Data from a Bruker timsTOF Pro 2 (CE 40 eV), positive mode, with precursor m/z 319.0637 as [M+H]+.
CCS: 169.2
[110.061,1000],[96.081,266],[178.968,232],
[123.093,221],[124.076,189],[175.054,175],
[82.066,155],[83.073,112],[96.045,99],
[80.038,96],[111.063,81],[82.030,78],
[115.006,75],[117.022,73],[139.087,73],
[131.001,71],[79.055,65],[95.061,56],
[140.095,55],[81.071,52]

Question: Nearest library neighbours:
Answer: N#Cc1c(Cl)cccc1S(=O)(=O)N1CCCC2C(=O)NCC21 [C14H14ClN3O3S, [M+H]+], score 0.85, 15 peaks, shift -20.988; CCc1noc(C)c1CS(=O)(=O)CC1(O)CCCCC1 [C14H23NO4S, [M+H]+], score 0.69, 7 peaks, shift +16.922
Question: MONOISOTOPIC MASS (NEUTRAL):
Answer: 318.0553
Question: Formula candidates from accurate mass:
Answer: C12H10F4N4S (+0.6 ppm), C11H15ClN4O3S (+3.4 ppm), C14H17ClFO3P (-7.4 ppm); 81 CHNOPSFCl formulas within 10 ppm
Question: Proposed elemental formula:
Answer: C11H15ClN4O3S
Question: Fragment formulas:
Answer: 178.968 C4H4ClN2O2S+; 124.076 C7H10NO+; 123.093 C7H11N2+; 110.061 C6H8NO+; 96.081 C6H10N+
Question: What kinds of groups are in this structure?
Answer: lactam; sulfonamide; piperidine; pyrazole; aryl chloride
Question: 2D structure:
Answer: Cn1ncc(Cl)c1S(=O)(=O)N1CCCC2C(=O)NCC21
